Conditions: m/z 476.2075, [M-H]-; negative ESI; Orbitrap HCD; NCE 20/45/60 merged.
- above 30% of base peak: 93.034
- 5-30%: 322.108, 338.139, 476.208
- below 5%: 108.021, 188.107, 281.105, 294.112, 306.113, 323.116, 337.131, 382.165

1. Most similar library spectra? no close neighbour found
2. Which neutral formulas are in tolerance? C28H31NO6 (-0.8 ppm), C26H31ClF3N3 (-2.3 ppm), C19H36ClF3N3O3P (+2.7 ppm), C15H37Cl2N9O2S (-4.2 ppm); 95 CHNOPSFCl formulas within 5 ppm
3. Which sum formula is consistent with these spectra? C28H31NO6
4. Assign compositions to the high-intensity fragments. 382.165 C22H24NO5-; 338.139 C20H20NO4-; 323.116 C19H17NO4-; 322.108 C19H16NO4-; 93.034 C6H5O-
5. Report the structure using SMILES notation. O=C1CC(C)(C)CC2=C1C(c1ccc(OC)c(O)c1)C(C(=O)OCCOc1ccccc1)=C(C)N2
